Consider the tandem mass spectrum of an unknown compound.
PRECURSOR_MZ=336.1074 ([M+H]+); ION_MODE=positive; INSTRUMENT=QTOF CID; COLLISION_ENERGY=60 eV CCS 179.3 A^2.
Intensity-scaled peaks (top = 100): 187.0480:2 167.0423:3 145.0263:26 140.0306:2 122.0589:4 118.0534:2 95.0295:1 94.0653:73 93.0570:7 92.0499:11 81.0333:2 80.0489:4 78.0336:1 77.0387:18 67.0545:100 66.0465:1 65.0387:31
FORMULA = C15H12F3N5O
GROUPS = benzene ring, trifluoromethyl
SMILES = FC(F)(F)c1cccc(-c2noc(C3CCCc4[nH]nnc43)n2)c1
